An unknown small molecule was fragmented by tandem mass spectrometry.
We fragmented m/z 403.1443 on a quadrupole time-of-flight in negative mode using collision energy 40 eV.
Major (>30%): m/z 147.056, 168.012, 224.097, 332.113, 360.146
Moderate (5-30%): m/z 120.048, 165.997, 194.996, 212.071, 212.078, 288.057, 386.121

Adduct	[M-H]-
Neutral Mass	404.1518
Precursor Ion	C19H23N4O4S-
Fragments	386.121 C19H20N3O4S-, 168.012 C7H6NO2S-, 147.056 C8H7N2O-
Neutral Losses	H3N (ammonia) to 386.121
Formula	C19H24N4O4S
Rdbe	10
Groups	amide, sulfonamide, urea, benzene ring
Smiles	CCN(CC)S(=O)(=O)c1ccc(CNC(=O)c2cccc(NC(N)=O)c2)cc1
Name	3-(carbamoylamino)-N-{[4-(diethylsulfamoyl)phenyl]methyl}benzamide
